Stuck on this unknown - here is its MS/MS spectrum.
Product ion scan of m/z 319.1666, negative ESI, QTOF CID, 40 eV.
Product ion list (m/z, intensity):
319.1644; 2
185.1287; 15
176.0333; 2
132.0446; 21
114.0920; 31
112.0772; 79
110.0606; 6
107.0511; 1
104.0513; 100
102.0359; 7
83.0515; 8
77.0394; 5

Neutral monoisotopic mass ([M-H]-): 319.1666 + 1.0073 = 320.1739 Da
Elemental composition C17H24N2O4 (+0.8 ppm, RDBE 7), picked from 27 formulas within 10 ppm.
Peak-by-peak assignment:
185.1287 C9H17N2O2-, loss of C8H6O2
132.0446 C8H6NO-, loss of C9H17NO3
114.0920 C6H12NO-, loss of C11H11NO3
112.0772 C6H10NO-, loss of C11H13NO3
110.0606 C6H8NO-, loss of C11H15NO3
104.0513 C7H6N-, loss of C10H17NO4
102.0359 C7H4N-, loss of C10H19NO4
83.0515 C5H7O-, loss of C12H16N2O3
77.0394 C6H5-, loss of C11H18N2O4
Structure: CCOCC1CCCN(C(=O)NCc2ccc(C(=O)O)cc2)C1 (C17H24N2O4).
